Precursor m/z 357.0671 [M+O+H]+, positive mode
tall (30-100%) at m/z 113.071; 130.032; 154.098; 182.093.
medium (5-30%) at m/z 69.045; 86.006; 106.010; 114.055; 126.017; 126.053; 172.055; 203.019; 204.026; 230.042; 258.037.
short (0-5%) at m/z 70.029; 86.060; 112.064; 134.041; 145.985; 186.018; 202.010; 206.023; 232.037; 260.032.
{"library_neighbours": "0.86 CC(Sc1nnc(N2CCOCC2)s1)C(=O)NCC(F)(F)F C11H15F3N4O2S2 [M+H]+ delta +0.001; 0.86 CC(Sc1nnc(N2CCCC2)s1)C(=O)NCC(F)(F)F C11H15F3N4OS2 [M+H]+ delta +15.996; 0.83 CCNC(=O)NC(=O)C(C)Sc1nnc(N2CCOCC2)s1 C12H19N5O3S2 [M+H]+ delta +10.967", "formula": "C13H16N4O3S2", "fragments": "130.032 C5H8NOS+, 113.071 C5H9N2O+, 106.010 C3H6O2S+, 86.060 C4H8NO+, 86.006 C3H4NS+, 70.029 C3H4NO+, 69.045 C3H5N2+", "smiles": "CN(CC(=O)NC1CCS(=O)(=O)C1)c1ncnc2sccc12", "instrument": "Bruker timsTOF Pro 2", "collision_energy": "40 eV", "ccs": "177.2"}
